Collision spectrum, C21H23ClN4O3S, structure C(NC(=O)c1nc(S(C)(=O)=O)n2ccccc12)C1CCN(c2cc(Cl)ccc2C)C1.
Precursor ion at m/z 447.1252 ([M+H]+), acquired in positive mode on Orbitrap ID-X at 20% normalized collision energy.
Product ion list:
Product m/z, Abund
447.125, 1.00
223.018, 0.25
251.095, 0.18
206.073, 0.14
241.028, 0.14
208.089, 0.13
236.049, 0.10
197.038, 0.07
225.033, 0.04
223.100, 0.03
194.073, 0.03
306.091, 0.03
